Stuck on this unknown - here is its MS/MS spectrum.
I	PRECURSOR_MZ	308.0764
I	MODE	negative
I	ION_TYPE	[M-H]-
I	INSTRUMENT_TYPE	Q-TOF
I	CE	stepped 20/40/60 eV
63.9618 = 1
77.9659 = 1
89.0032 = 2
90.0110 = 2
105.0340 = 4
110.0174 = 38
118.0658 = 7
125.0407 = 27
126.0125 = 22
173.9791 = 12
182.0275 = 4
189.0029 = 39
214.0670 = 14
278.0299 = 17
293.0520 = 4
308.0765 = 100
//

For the [M-H]- case the neutral comes to 308.0764 + 1.0073 = 309.0837 Da.
formula_candidates=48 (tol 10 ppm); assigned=C15H16FNO3S; error=+0.6 ppm; rdbe=8
Observed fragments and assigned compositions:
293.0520 C14H12FNO3S-, loss of a methyl radical (CH3)
278.0299 C13H9FNO3S-, loss of C2H6
189.0029 C7H6FO3S-, loss of C8H9N
182.0275 C8H8NO2S-, loss of C7H7FO
173.9791 C6H3FO3S-, loss of C9H12N
125.0407 C7H6FO-, loss of C8H9NO2S
118.0658 C8H8N-, loss of C7H7FO3S
110.0174 C6H3FO-, loss of C9H12NO2S
105.0340 C7H5O-, loss of C8H10FNO2S
Proposed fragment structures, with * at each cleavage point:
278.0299 *Oc1cc(S(=O)(=O)NC(*)c2ccccc2)ccc1F
189.0029 *S(=O)(=O)c1ccc(F)c(OC)c1
182.0275 *S(=O)(=O)NC(C)c1ccccc1
173.9791 *Oc1cc(S(*)(=O)=O)ccc1F
Annotation: c1c(S(=O)(=O)NC(C)c2ccccc2)ccc(F)c1OC, C15H16FNO3S
